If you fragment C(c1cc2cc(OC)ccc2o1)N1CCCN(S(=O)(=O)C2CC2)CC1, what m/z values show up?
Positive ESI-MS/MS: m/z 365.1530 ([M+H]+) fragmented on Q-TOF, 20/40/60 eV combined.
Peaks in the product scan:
LARGE, >30%: 161.061
MEDIUM, 5-30%: 146.037; 118.042
SMALL, <5%: 365.154
